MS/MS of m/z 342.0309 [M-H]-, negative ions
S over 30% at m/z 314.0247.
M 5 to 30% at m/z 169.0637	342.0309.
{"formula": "C16H11Cl2N5", "rdbe": "13", "smiles": "Cc1ccc2[nH]cc(-c3nnnn3-c3ccc(Cl)c(Cl)c3)c2c1", "name": "3-[1-(3,4-dichlorophenyl)-1H-tetraazol-5-yl]-5-methyl-1H-indole", "instrument": "Orbitrap ID-X", "collision_energy": "NCE 15%"}
